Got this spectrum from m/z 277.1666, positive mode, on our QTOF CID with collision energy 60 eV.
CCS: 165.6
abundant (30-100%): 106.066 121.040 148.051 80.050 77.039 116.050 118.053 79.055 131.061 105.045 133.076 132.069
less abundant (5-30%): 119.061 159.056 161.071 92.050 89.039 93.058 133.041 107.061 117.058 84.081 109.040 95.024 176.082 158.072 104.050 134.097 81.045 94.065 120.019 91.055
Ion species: [M+H]+
From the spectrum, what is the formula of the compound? C14H20N4O2
What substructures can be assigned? amide; methoxy; tertiary amine; piperidine; pyrazole; alkyne
Connectivity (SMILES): COCC#CCN1CCCCC1c1[nH]ncc1C(N)=O
What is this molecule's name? 5-[1-(4-methoxybut-2-yn-1-yl)piperidin-2-yl]-1H-pyrazole-4-carboxamide
